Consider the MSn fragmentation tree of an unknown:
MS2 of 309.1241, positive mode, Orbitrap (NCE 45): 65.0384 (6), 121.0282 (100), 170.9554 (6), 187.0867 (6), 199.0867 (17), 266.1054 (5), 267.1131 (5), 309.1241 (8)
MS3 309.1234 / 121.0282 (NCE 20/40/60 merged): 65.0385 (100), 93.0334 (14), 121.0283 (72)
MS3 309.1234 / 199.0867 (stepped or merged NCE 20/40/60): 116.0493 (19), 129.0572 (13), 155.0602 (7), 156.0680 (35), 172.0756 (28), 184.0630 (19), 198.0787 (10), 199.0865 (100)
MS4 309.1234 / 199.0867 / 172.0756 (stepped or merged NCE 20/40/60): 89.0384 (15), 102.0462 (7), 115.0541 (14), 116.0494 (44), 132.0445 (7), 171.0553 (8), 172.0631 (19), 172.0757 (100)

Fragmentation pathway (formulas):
C18H17N2O3+, minus C11H12N2O gives C7H5O2+
C18H17N2O3+, minus C6H6O2 gives C12H11N2O+, minus CHN gives C11H10NO+
By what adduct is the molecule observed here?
[M+H]+
Neutral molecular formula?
C18H16N2O3
Annotated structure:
COc1ccc(-n2ncc3c2CC(c2ccco2)CC3=O)cc1
